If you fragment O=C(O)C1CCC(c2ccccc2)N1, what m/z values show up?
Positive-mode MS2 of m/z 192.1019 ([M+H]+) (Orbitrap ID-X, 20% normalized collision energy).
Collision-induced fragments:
{74.0234, 5} (C2H4NO2+)
{129.0697, 42} (C10H9+)
{131.0854, 3} (C10H11+)
{146.0962, 100} (C10H12N+)
{147.0803, 2} (C10H11O+)
{157.0647, 22} (C11H9O+)
{175.0754, 14} (C11H11O2+)
{192.1019, 52} (C11H14NO2+)
